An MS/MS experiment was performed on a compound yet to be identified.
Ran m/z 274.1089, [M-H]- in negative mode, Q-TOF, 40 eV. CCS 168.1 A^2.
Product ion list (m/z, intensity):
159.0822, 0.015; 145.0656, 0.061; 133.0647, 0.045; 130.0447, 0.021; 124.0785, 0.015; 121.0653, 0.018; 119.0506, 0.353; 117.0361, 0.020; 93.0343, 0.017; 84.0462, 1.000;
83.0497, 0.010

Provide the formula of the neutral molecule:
C15H17NO4
Output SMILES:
CC(NC(=O)C1(C(=O)O)CC1)C1COc2ccccc21
